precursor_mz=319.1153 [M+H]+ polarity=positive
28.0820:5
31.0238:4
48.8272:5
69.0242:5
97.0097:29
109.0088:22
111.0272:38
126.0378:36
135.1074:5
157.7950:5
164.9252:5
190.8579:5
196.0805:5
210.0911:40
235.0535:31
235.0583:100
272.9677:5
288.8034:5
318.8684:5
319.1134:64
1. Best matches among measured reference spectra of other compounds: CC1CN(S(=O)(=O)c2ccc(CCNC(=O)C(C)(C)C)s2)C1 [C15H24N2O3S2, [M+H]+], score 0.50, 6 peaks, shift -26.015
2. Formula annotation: C13H22N2O3S2
3. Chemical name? N-{2-[5-(dimethylsulfamoyl)thiophen-2-yl]ethyl}-2,2-dimethylpropanamide
4. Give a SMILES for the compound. CN(C)S(=O)(=O)c1ccc(CCNC(=O)C(C)(C)C)s1
5. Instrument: Bruker timsTOF Pro 2
6. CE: 20/40/60 eV combined
7. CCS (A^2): 242.7
